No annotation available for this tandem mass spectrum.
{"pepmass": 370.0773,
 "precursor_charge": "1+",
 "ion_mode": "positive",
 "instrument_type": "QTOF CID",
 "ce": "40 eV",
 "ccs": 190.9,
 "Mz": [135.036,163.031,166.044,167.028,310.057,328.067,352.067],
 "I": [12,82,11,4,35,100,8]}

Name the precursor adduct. [M+H]+
Neutral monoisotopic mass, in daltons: 369.0696
What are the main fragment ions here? 352.067 C17H11FN5OS+, 328.067 C15H11FN5OS+, 310.057 C15H9FN5S+, 166.044 C7H8N3S+, 163.031 C8H7N2S+, 135.036 C7H4FN2+
m/z 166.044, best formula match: C7H8N3S+
Neutral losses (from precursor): H2O (water) to 352.067, C2H2O (ketene) to 328.067
Formula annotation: C17H12FN5O2S
Equivalents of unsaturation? 14
Functional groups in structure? amide; benzene ring; imidazole; thiazole; aryl fluoride
Compound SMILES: CC(=O)Nc1nc2ccc(NC(=O)c3cc(F)cc4[nH]cnc34)cc2s1
